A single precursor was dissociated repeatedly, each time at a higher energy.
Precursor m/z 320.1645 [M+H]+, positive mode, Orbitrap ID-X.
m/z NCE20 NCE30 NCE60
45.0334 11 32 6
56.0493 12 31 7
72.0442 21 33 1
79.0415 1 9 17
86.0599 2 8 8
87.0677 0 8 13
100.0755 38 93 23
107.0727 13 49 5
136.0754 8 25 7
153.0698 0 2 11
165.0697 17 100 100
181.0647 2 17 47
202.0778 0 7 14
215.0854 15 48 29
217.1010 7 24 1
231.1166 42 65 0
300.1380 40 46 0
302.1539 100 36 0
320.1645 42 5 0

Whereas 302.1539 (C21H20NO+) is the most intense fragment under gentle conditions, 165.0697 (C13H9+) prevails under harsh ones.
Product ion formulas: 302.1539 C21H20NO+; 217.1010 C17H13+; 215.0854 C17H11+; 202.0778 C16H10+; 181.0647 C13H9O+; 165.0697 C13H9+; 153.0698 C12H9+; 136.0754 C8H10NO+. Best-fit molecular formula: C21H21NO2. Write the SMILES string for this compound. c12ccccc1-c1ccccc1C2(O)CC#CCN1CCOCC1.
